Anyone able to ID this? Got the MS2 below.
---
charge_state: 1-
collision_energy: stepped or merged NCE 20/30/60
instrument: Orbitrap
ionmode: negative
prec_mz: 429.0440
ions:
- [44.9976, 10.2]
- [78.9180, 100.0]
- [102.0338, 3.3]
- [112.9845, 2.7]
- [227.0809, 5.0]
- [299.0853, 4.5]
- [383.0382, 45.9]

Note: [M+HCOO]- assumed; M = 429.0440 - 44.9982 = 384.0458 Da.
Elemental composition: C19H17BrN2O2, -4.0 ppm, RDBE 12.
Major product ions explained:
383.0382 C19H16BrN2O2-, loss of formic acid from the adduct (CH2O2)
227.0809 C13H11N2O2-, loss of C7H7BrO2
102.0338 C7H4N-, loss of C13H14BrNO4
78.9180 Br-, loss of C20H18N2O4; bromide
Candidate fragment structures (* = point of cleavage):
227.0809 *C(=O)Nc1cc2c3c(c1)CCC(=O)N3CCC2
Formula C19H17BrN2O2 - structure O=C(Nc1cc2c3c(c1)CCC(=O)N3CCC2)c1ccccc1Br.
